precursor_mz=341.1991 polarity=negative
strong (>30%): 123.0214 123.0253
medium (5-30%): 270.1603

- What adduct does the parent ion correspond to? [M-H]-
- Write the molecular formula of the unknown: C19H26N4O2
- Predicted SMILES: Cc1n[nH]c(C(=O)N2CCN(Cc3ccc(C(C)C)cc3)CC2)c1O
- Which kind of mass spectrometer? Bruker timsTOF Pro 2
- Collision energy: 40 eV
- Collision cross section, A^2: 200.4
